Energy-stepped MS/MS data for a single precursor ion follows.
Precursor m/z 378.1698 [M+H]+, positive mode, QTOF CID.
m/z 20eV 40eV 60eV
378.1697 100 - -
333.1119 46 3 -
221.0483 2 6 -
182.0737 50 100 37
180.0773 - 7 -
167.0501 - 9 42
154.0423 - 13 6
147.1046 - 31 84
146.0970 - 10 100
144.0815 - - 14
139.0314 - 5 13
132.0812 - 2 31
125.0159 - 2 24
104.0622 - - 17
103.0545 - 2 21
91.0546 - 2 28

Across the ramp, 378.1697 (C18H25ClN5O2+) is the base peak at the low end and 146.0970 (C10H12N+) at the high end.
Question: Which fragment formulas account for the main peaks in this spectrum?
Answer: 333.1119 C16H18ClN4O2+; 182.0737 C10H13ClN+; 154.0423 C8H9ClN+; 147.1046 C10H13N+; 146.0970 C10H12N+; 144.0815 C10H10N+; 139.0314 C8H8Cl+; 132.0812 C9H10N+
Question: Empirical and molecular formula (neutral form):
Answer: C18H24ClN5O2
Question: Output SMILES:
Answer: CN(C)CC(NC(=O)c1cn(C2CCOCC2)nn1)c1ccc(Cl)cc1
Question: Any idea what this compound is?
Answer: N-[1-(4-chlorophenyl)-2-(dimethylamino)ethyl]-1-(oxan-4-yl)-1H-1,2,3-triazole-4-carboxamide
